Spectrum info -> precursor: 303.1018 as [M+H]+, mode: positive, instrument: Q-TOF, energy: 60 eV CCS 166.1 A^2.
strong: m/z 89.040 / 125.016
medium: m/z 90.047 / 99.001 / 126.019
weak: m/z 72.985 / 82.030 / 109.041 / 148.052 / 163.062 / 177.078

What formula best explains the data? C15H15ClN4O
Present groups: aniline nitrogen; benzene ring; pyrimidine; aryl chloride
Name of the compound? N-[(2-chlorophenyl)methyl]-N-ethyl-3-methyl-[1,2]oxazolo[5,4-d]pyrimidin-4-amine
Any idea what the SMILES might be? Cc1noc2ncnc(N(CC)Cc3ccccc3Cl)c12
